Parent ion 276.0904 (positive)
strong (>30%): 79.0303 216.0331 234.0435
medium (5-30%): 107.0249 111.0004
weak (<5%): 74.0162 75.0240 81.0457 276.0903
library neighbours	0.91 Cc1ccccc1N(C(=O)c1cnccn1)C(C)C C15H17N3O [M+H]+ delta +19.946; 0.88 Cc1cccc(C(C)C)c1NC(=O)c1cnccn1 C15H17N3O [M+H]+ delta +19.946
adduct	[M+H]+
formula	C14H14ClN3O
precursor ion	C14H15ClN3O+
fragments	234.0435 C11H9ClN3O+; 216.0331 C11H7ClN3+; 107.0249 C5H3N2O+
neutral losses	C3H6 (propene) to 234.0435
smiles	CC(C)N(C(=O)c1cnccn1)c1ccc(Cl)cc1
instrument	Bruker timsTOF Pro 2
collision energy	20/40/60 eV combined
ccs	158.6
